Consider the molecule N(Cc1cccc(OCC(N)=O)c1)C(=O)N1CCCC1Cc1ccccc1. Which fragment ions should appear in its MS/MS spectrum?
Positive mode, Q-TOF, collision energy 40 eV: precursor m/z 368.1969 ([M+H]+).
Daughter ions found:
70.066	4 (C4H8N+)
91.055	57 (C7H7+)
107.050	14 (C7H7O+)
115.055	2 (C9H7+)
117.071	20 (C9H9+)
143.086	5 (C11H11+)
145.102	37 (C11H13+)
160.113	4 (C11H14N+)
162.129	100 (C11H16N+)
164.071	31 (C9H10NO2+)
170.097	10 (C12H12N+)
188.108	53 (C12H14NO+)
Ion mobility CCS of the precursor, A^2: 181.2
